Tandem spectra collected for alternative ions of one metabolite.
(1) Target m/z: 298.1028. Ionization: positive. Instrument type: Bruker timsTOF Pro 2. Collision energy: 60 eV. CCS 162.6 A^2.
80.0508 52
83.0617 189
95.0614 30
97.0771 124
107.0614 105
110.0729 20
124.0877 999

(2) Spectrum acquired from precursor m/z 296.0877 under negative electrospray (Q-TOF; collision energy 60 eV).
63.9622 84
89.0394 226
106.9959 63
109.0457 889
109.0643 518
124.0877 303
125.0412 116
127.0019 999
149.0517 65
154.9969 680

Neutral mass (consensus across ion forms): 297.0955 from 298.1028 as [M+H]+; 297.0950 from 296.0877 as [M-H]-
formula	C13H16FN3O2S
fragments	from the [M+H]+ precursor, 97.0771 C5H9N2+
smiles	c1(C)c(C)nn(C)c1NS(=O)(=O)c1cc(F)ccc1C
